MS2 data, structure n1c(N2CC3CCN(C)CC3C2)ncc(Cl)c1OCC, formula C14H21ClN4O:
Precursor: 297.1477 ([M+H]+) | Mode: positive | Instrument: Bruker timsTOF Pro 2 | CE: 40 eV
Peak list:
110.0967 64 [C7H12N+]
124.1127 45 [C8H14N+]
158.0120 96 [C5H5ClN3O+]
224.0581 62 [C10H11ClN3O+]
226.0707 100
269.1151 60 [C12H18ClN4O+]
CCS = 178.8
